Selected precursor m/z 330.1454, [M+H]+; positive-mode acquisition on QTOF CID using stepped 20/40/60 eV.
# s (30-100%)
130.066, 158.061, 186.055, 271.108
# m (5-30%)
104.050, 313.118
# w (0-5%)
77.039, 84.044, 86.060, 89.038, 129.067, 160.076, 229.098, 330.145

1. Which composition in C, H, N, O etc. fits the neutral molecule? C17H19N3O4
2. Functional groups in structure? amide, benzene ring, morpholine
3. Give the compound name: 2-[4-(4-methyl-2-phenyl-1,3-oxazole-5-carbonyl)morpholin-3-yl]acetamide
4. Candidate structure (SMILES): c1(-c2nc(C)c(C(=O)N3CCOCC3CC(N)=O)o2)ccccc1
